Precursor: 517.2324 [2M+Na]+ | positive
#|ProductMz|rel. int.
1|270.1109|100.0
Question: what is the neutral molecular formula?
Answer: C14H17NO3
Question: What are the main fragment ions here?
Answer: 270.1109 C14H17NNaO3+
Question: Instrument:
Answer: Bruker timsTOF Pro 2
Question: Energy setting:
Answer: 20 eV
Question: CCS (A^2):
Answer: 224.3
